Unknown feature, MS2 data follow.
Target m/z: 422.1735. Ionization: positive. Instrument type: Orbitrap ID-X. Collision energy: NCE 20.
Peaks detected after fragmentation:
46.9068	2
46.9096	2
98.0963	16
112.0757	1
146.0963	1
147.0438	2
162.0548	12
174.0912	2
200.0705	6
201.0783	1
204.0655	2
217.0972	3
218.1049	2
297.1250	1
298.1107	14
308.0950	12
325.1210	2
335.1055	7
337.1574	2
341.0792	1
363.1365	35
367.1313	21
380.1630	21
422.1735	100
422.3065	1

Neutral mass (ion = [M+H]+): 422.1735 - 1.0073 = 421.1662 Da.
Elemental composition C20H27N3O5S (-2.2 ppm, RDBE 9), picked from 75 formulas within 5 ppm.
Fragments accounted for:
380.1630 C18H26N3O4S+, loss of ketene (C2H2O)
363.1365 C18H23N2O4S+, loss of C2H5NO
335.1055 C16H19N2O4S+, loss of C4H9NO
200.0705 C12H10NO2+, loss of C8H18N2O3S
98.0963 C6H12N+, loss of C14H16N2O5S
Q: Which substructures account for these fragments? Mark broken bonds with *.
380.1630 *Nc1onc(CC)c1-c1ccc(OC)c(S(=O)(=O)N2CCC(C)CC2)c1
363.1365 *c1onc(CC)c1-c1ccc(OC)c(S(=O)(=O)N2CCC(C)CC2)c1
335.1055 *c1noc(*)c1-c1ccc(OC)c(S(=O)(=O)N2CCC(C)CC2)c1
200.0705 *c1cc(-c2c(CC)noc2*)ccc1OC
Taken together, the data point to N-(3-ETHYL-4-{4-METHOXY-3-[(4-METHYLPIPERIDIN-1-YL)SULFONYL]PHENYL}-1,2-OXAZOL-5-YL)ACETAMIDE (C20H27N3O5S; N(C(C)=O)c1onc(CC)c1-c1ccc(OC)c(S(=O)(=O)N2CCC(C)CC2)c1).
